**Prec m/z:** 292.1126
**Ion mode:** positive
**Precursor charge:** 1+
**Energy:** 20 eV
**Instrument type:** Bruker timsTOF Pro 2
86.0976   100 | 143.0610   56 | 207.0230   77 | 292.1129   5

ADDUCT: [M+H]+
FORMULA: C14H17N3O2S
FRAGMENTS: 207.0230 C9H7N2O2S+, 143.0610 C9H7N2+, 86.0976 C5H12N+
SMILES: O=S(=O)(Nc1cccc2cccnc12)N1CCCCC1
